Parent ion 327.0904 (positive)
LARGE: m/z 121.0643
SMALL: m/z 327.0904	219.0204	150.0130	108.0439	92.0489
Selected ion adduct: [M+H]+. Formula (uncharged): C16H14N4O2S. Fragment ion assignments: 121.0643 C8H9O+. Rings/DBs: 12. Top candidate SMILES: COc1ccc(Cc2nn3c(-c4ccoc4C)nnc3s2)cc1. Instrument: Orbitrap ID-X. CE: 45% (normalized).
